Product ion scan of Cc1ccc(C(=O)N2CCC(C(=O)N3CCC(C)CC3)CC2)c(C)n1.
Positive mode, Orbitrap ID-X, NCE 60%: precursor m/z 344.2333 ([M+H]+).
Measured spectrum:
106.0647	100
134.0596	97
124.0753	20
136.0753	15
100.1117	14
79.0539	13
112.0753	5
82.0648	3
108.0804	3
179.0925	3
84.0804	2
95.0487	2
